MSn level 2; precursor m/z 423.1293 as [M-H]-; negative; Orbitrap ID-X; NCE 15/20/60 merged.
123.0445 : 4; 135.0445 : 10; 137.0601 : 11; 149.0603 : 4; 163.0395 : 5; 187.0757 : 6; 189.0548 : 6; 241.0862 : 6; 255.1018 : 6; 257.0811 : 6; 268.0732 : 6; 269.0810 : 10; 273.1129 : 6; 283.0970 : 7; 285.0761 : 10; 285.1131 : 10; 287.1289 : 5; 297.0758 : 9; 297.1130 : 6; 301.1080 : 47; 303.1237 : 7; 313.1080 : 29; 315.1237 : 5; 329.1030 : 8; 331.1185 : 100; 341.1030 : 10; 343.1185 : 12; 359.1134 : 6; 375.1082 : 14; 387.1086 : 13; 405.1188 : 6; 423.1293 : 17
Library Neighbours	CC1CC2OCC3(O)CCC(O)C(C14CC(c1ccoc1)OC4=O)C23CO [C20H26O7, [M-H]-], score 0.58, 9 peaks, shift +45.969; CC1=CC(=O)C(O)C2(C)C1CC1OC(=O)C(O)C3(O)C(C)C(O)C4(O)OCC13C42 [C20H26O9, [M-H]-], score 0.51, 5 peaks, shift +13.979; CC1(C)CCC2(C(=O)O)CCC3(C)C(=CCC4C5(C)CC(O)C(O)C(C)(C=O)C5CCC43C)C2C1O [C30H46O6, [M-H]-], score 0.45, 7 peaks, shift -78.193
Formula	C20H24O10
Fragments	387.1086 C20H19O8-, 375.1082 C19H19O8-, 331.1185 C18H19O6-, 313.1080 C18H17O5-, 301.1080 C17H17O5-
Class	Lipids and lipid-like molecules / Prenol lipids
Np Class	Terpenoids; Triterpenoids
Groups	lactone, ketone, alcohol, epoxide
Smiles	CC1=CC(=O)C(O)C2(C)C1CC1OC(=O)C(O)C3(O)C4(CO4)C(O)C4(O)OCC13C42
Name	Pasakbumin b
